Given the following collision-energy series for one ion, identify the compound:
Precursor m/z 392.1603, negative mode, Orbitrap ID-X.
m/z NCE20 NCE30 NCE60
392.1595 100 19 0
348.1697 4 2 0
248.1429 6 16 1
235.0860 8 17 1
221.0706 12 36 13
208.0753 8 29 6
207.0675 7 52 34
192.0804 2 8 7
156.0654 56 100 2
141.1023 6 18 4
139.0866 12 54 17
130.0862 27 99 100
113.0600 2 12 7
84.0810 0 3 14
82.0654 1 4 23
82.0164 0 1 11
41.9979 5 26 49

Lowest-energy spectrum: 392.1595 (C22H22N3O4-) on top. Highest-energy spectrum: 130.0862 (C6H12NO2-) on top.
Question: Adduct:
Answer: [M-H]-
Question: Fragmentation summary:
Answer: 235.0860 C15H11N2O-, 221.0706 C14H9N2O-, 156.0654 C7H10NO3-, 130.0862 C6H12NO2-, 113.0600 C6H9O2-, 84.0810 C5H10N-, 82.0654 C5H8N-, 41.9979 CNO-
Question: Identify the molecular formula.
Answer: C22H23N3O4
Question: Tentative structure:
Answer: CC(C)CC(NC(=O)Cn1nc(-c2cccc3ccccc23)ccc1=O)C(=O)O
